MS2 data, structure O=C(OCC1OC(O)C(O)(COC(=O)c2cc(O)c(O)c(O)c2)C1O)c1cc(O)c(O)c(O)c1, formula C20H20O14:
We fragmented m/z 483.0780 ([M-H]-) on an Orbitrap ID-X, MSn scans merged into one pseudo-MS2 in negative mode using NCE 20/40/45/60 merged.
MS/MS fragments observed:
```
125.0244|1.00 (C6H5O3-)
169.0138|0.62 (C7H5O5-)
107.0139|0.27 (C6H3O2-)
79.0189|0.10 (C5H3O-)
69.0345|0.09 (C4H5O-)
483.0782|0.08 (C20H19O14-)
241.0349|0.08 (C10H9O7-)
51.0239|0.08
```
